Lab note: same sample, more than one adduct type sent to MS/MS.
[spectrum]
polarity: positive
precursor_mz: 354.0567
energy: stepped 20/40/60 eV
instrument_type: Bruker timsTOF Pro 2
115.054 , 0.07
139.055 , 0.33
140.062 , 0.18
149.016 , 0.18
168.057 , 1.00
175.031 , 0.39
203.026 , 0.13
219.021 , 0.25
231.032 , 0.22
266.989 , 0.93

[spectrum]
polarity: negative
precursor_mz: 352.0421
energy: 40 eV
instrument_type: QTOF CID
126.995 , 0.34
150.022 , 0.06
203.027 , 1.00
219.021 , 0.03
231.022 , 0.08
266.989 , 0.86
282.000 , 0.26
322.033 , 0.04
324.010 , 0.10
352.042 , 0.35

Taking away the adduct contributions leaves 353.0494 from 354.0567 as [M+H]+, 353.0494 from 352.0421 as [M-H]-.
Q: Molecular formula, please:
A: C16H16ClNO4S
Q: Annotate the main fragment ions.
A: from the [M+H]+ precursor, 266.989 C12H8ClO3S+; 203.026 C12H8ClO+; 175.031 C11H8Cl+; 140.062 C11H8+; 139.055 C11H7+
Q: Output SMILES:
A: O=S(=O)(NC1CCOC1)c1ccc(Oc2ccccc2Cl)cc1
Q: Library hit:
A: 4-(2-chlorophenoxy)-N-(oxolan-3-yl)benzene-1-sulfonamide
